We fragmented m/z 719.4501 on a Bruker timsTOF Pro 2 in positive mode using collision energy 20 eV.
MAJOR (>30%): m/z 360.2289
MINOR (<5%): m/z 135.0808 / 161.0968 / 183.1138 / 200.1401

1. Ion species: [2M+H]+
2. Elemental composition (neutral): C20H29N3O3
3. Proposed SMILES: CCOc1ccc(C2CC2NC(=O)N2CCC(CC(=O)NC)CC2)cc1
